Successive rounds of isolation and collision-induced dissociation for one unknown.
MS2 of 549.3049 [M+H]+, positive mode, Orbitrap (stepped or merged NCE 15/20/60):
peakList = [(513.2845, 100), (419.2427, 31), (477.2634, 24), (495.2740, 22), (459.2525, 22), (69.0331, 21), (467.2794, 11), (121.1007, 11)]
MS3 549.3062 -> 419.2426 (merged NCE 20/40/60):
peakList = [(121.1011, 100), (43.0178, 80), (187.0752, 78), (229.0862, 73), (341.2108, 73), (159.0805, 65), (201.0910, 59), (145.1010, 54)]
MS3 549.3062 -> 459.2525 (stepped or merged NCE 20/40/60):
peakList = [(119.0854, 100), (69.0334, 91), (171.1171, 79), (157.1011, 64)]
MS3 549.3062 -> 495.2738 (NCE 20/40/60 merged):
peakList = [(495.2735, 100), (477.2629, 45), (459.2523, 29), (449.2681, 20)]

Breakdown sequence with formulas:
C30H45O9+ -(C6H10O3)-> C24H35O6+
C30H45O9+ -(H6O3)-> C30H39O6+
{"formula": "C30H44O9", "np_class": "Terpenoids > Triterpenoids > Lanostane, Tirucallane and Euphane triterpenoids", "smiles": "CC(CC(=O)CC(C)(O)C1CC(=O)C2(C)C3=C(C(=O)C(O)C12C)C1(C)CCC(O)C(C)(C)C1CC3O)C(=O)O", "name": "20-Hydroxylganoderic acid G"}
